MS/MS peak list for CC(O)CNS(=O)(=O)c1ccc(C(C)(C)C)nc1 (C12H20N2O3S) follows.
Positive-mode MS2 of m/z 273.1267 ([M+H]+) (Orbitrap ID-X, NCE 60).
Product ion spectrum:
BEGIN PEAKS
78.0339,11 = C5H4N+
120.0807,8 = C8H10N+
121.0886,6 = C8H11N+
135.1041,100 = C9H13N+
136.0756,3
157.0108,9
167.0939,13
185.0377,8 = C7H9N2O2S+
199.0532,5 = C8H11N2O2S+
200.0610,9 = C8H12N2O2S+
215.0847,4 = C9H15N2O2S+
END PEAKS
